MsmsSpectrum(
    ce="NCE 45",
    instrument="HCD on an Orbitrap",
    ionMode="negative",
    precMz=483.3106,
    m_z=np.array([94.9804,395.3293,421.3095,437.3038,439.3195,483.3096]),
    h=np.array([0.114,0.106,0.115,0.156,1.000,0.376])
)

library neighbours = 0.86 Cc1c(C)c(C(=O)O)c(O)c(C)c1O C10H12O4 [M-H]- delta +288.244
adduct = [M-H]-
formula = C30H44O5
neutral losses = CO2 (carbon dioxide) to 439.3195, CH2O2 (formic acid (or H2O + CO)) to 437.3038
np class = Terpenoids; Triterpenoids
smiles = C=C(C)C1CCC2(C(=O)O)CCC3(C(=O)O)C(CCC4C5(C)CCC(=O)C(C)(C)C5CCC43C)C12
reported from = Heteropanax fragrans, Gouania microcarpa
